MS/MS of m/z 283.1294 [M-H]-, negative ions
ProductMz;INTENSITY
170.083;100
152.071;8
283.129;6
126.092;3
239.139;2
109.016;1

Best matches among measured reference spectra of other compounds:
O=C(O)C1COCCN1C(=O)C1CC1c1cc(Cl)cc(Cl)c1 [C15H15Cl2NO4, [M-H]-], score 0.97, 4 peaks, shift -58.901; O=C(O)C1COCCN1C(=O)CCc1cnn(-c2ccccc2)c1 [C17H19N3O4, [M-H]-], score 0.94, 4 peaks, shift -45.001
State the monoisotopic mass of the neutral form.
284.1372
Which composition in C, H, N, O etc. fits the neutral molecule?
C13H20N2O5
Determine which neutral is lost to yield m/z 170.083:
C5H7NO2
Enter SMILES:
CC(C)N1CC(C(=O)N2CCOCC2C(=O)O)CC1=O
Instrument:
Bruker timsTOF Pro 2
CE:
20/40/60 eV combined
Collision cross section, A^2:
169.5
